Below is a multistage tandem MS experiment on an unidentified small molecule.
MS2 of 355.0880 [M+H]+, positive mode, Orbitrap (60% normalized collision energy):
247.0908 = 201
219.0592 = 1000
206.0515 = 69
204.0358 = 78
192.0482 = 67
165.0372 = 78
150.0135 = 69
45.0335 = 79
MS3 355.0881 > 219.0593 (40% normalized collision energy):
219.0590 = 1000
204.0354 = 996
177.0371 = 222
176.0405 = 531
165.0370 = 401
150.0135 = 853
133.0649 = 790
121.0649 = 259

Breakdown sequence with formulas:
C16H20ClN2O3S+ -(C5H9ClO2)-> C11H11N2OS+
1. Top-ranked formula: C16H19ClN2O3S
2. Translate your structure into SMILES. COCCCN(C(=O)CCl)c1nc(-c2ccc(OC)cc2)cs1
